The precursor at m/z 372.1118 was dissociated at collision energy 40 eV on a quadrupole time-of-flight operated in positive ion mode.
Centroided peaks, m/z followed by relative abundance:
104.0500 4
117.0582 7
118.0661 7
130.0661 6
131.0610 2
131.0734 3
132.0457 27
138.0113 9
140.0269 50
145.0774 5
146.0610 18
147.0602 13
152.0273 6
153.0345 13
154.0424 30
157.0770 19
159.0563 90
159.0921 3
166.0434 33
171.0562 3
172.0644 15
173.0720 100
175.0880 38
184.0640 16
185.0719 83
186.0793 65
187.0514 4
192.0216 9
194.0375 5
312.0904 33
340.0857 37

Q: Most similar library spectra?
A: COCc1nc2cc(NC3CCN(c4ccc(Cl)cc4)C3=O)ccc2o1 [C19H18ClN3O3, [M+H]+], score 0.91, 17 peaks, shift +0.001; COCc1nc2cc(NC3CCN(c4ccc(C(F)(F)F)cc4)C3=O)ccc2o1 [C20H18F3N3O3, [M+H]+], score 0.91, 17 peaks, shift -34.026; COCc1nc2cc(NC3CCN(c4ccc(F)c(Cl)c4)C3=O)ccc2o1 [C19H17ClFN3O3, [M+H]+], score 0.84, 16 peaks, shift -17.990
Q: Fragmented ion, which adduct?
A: [M+H]+
Q: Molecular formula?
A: C19H18ClN3O3
Q: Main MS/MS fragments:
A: 340.0857 C18H15ClN3O2+; 312.0904 C17H15ClN3O+; 166.0434 C9H9ClN+; 154.0424 C8H9ClN+; 146.0610 C9H8NO+; 140.0269 C7H7ClN+; 138.0113 C7H5ClN+; 132.0457 C8H6NO+
Q: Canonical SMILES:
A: COCc1nc2cc(NC3CCN(c4cccc(Cl)c4)C3=O)ccc2o1
